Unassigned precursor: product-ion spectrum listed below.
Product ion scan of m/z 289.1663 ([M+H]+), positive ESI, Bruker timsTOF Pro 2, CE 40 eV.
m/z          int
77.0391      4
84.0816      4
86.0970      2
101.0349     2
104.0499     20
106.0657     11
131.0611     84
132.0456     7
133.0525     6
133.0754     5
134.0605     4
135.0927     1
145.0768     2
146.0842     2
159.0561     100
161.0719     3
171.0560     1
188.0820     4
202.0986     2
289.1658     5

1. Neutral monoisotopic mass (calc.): 288.1586
2. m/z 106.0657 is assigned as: C7H8N+
3. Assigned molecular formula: C15H20N4O2
4. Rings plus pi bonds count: 8
5. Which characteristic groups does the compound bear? amide, pyridine, imidazole
6. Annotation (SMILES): Cc1c(C(=O)N(CC(N)=O)CC(C)C)ccc2cncn12
7. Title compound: 2-(1-{5-methylimidazo[1,5-a]pyridin-6-yl}-N-(2-methylpropyl)formamido)acetamide
